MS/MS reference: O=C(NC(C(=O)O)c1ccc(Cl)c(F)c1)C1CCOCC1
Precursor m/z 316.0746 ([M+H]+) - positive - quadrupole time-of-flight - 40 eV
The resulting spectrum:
* 65.0392 3
* 67.0548 36 <C5H7+>
* 85.0653 100 <C5H9O+>
* 95.0301 8 <C6H4F+>
* 111.0013 2
* 113.0605 5 <C6H9O2+>
* 131.0062 22 <C6H5ClF+>
* 158.0175 47 <C7H6ClFN+>
* 159.0011 37 <C7H5ClFO+>
* 186.9960 35 <C8H5ClFO2+>
Ion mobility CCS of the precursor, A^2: 172.3
